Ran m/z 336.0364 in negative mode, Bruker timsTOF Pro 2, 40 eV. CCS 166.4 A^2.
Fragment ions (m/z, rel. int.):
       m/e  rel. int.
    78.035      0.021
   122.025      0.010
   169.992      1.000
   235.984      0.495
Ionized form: [M-H]-
Possible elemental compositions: C7H12Cl2F3N7O (+1.3 ppm), C12H13F2NO6S (+1.5 ppm), C9H12ClN5O7 (+3.4 ppm); 99 CHNOPSFCl formulas within 10 ppm
Deduce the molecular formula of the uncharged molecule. C12H13F2NO6S
For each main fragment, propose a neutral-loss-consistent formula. 235.984 C7H4F2NO4S-; 169.992 C6H4NO3S-
Can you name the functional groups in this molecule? carboxylic acid; sulfonamide; benzene ring
Proposed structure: CC(C)(CC(=O)O)NS(=O)(=O)c1ccc2c(c1)OC(F)(F)O2
